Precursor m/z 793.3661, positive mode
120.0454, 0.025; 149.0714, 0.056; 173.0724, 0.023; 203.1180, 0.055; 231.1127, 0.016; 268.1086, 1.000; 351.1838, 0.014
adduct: [2M+H]+
formula: C21H24N4O4
fragments: 268.1086 C15H14N3O2+, 203.1180 C12H15N2O+, 149.0714 C8H9N2O+
smiles: Cn1nc(C(=O)Nc2cccc(C(=O)N3CCCCC3C(=O)O)c2)cc1C1CC1
instrument: Bruker timsTOF Pro 2
collision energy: 60 eV
ccs: 283.8
